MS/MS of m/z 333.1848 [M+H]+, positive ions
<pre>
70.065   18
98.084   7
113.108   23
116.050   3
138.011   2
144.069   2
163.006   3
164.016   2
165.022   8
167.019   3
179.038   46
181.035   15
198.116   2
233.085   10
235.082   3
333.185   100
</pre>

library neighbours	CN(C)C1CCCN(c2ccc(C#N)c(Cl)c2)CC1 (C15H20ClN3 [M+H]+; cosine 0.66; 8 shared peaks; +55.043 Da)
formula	C18H25ClN4
smiles	CN1CCN(CC2CCCN(c3c(Cl)cccc3C#N)C2)CC1
name	3-chloro-2-{3-[(4-methylpiperazin-1-yl)methyl]piperidin-1-yl}benzonitrile
instrument	Bruker timsTOF Pro 2
collision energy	20/40/60 eV combined
ccs	174.5
